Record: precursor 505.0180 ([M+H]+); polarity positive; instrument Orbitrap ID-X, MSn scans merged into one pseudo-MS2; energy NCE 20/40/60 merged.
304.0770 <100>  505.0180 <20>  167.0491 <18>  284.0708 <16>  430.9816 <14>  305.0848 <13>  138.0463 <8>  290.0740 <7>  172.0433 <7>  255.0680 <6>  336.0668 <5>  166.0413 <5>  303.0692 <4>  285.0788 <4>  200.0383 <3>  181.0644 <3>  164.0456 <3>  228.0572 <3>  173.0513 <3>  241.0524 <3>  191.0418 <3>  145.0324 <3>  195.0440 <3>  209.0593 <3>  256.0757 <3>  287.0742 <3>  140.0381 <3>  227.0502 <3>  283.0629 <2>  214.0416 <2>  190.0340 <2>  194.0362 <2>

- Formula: C17H15F2IN4O4
- What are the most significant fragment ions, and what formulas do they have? 430.9816 C14H10F2IN4O2+, 305.0848 C14H11F2N4O2+, 166.0413 C7H5FN3O+
- What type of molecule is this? Organoheterocyclic compounds > Pyridopyrimidines > Pyrido2,3-dpyrimidines
- Structure, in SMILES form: Cn1c(=O)c(F)c(Nc2ccc(I)cc2F)c2c(=O)n(CC(O)CO)cnc21
